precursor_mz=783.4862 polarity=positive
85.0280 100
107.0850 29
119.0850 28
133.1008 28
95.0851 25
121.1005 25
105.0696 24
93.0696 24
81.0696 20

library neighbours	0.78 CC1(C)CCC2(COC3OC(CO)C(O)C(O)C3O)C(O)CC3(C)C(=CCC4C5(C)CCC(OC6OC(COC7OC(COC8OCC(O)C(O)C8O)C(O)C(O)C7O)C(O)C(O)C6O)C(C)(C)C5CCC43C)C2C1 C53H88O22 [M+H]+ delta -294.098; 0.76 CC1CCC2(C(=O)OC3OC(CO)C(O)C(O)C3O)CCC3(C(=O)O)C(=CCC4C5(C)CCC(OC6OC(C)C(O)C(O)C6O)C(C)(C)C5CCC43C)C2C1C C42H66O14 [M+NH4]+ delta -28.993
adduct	[M+H-H2O]+
neutral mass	800.4922
formula	C42H72O14
precursor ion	C42H71O13+
fragments	133.1008 C10H13+, 119.0850 C9H11+, 107.0850 C8H11+, 95.0851 C7H11+, 85.0280 C4H5O2+
smiles	CC(CCC(OC1OC(CO)C(O)C(O)C1OC1OC(CO)C(O)C(O)C1O)C(C)(C)O)C1CCC2(C)C3CC=C4C(CCC(O)C4(C)C)C3(C)C(O)CC12C
name	Mogroside II-A
instrument	Orbitrap ID-X
collision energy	60% (normalized)
